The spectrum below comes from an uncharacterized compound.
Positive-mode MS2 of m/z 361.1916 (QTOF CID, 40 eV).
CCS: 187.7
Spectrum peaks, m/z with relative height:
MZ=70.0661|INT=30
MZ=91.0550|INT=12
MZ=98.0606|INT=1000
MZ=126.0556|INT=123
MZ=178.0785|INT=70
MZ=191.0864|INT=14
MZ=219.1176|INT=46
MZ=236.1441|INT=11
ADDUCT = [M+H]+
FORMULA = C23H24N2O2
SMILES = c12ccccc1C1c3ccccc3C2CC1CNC(=O)CN1CCCC1=O
